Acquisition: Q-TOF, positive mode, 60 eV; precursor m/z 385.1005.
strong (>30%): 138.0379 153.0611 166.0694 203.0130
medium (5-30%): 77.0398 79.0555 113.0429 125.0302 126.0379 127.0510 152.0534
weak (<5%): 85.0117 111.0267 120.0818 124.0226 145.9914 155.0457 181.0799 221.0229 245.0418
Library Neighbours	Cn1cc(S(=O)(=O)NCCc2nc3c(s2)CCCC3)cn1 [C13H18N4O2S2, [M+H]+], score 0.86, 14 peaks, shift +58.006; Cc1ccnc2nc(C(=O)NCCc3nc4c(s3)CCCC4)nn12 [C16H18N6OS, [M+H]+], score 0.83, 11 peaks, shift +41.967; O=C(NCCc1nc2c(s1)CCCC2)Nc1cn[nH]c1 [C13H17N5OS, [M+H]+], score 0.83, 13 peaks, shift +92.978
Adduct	[M+H]+
Formula	C15H20N4O4S2
Fragments	166.0694 C9H12NS+, 152.0534 C8H10NS+, 138.0379 C7H8NS+, 127.0510 C5H7N2O2+, 126.0379 C6H8NS+
Groups	sulfonamide, thiazole, pyrimidine
Smiles	Cn1cc(S(=O)(=O)NCCc2nc3c(s2)CCCC3)c(=O)n(C)c1=O
